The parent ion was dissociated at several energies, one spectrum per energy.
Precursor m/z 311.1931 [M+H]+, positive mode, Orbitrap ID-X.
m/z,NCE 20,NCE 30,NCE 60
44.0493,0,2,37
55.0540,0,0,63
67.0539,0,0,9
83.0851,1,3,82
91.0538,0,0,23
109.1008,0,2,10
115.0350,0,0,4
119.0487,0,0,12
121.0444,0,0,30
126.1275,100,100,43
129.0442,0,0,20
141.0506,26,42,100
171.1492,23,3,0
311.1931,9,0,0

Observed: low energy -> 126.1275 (C8H16N+) base peak; high energy -> 141.0506 (C8H7F2+) base peak.
{"fragments": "171.1492 C9H19N2O+, 141.0506 C8H7F2+, 126.1275 C8H16N+, 121.0444 C8H6F+, 109.1008 C8H13+, 91.0538 C7H7+, 83.0851 C6H11+, 55.0540 C4H7+", "formula": "C17H24F2N2O", "smiles": "C(C1CCCCC1)C(N)C(=O)NC(C)c1ccc(F)c(F)c1"}
